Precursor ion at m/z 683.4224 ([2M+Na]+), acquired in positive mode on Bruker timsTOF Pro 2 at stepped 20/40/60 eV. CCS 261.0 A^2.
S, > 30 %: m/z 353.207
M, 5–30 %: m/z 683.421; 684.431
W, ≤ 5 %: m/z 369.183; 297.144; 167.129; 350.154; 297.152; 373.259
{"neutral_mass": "330.2168", "formula": "C17H26N6O", "groups": "amide, piperidine, pyrazole", "smiles": "Cc1nc(C2CCCCN2C(=O)c2cc(C)n(C(C)(C)C)n2)n[nH]1"}
